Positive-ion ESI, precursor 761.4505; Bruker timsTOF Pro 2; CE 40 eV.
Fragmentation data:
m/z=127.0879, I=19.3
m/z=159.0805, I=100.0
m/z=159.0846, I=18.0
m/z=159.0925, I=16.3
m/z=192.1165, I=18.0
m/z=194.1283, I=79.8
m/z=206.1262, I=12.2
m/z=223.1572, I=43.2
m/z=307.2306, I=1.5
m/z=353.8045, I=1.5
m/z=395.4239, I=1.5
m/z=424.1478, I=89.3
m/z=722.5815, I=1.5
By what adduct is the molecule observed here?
[2M+H]+
If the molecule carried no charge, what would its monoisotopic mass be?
380.2212
So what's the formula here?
C22H28N4O2
What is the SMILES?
c1(CNCC2CC(=O)N(C)C2c2cnn(C)c2C)c(CC)oc2ccccc12
